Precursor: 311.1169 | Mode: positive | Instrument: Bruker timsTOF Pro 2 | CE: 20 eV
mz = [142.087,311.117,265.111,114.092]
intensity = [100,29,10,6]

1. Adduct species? [M+H]+
2. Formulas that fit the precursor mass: C21H14N2O (-3.2 ppm), C15H19ClN2O3 (+3.9 ppm), C11H20F5O2P (-8.0 ppm); 47 CHNOPSFCl formulas within 10 ppm
3. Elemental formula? C15H19ClN2O3
4. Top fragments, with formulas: 265.111 C14H18ClN2O+, 142.087 C7H12NO2+, 114.092 C6H12NO+
5. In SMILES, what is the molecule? CC1(C(=O)O)CCCN1CCC(=O)Nc1ccc(Cl)cc1
